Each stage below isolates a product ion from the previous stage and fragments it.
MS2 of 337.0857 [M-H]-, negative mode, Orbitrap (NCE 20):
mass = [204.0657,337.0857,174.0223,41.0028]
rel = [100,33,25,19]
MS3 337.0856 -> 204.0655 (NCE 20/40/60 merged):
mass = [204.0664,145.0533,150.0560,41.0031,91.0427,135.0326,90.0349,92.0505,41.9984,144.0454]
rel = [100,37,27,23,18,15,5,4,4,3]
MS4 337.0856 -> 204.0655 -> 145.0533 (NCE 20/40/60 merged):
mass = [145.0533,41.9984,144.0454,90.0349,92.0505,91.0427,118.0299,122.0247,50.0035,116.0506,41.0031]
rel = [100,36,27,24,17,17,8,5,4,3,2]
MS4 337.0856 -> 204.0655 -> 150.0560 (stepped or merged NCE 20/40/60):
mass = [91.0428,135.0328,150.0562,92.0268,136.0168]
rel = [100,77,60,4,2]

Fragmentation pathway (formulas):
C15H17N2O5S- -(C4H7NO2S)-> C11H10NO3- -(C2H3O2)-> C9H7NO-
C15H17N2O5S- -(C4H7NO2S)-> C11H10NO3- -(C3H2O)-> C8H8NO2-
- Best-fit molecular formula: C15H18N2O5S
- Identify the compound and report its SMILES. COC(=O)c1ccc(NC(=O)C2CN(S(=O)(=O)C3CC3)C2)cc1
